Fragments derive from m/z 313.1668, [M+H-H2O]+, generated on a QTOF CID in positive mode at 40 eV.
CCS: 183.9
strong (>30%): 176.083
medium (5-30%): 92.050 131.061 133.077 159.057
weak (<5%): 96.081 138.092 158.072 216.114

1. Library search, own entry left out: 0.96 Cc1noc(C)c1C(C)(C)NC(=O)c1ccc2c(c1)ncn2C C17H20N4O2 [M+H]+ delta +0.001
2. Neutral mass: 330.1692
3. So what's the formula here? C17H22N4O3
4. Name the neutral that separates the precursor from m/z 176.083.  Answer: C8H11NO
5. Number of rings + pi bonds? 9
6. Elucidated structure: Cc1ncoc1C(=O)N1CC2CCCC2(c2nc(C(C)C)no2)C1
